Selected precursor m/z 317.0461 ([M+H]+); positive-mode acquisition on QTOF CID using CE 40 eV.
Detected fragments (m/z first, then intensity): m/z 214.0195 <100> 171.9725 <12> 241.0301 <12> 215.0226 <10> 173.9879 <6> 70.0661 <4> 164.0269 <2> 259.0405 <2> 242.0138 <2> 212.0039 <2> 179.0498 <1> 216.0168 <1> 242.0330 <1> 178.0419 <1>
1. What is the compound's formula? C13H14Cl2N2O3
2. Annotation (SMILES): O=C(CO)NC1CCCN(c2ccc(Cl)cc2Cl)C1=O
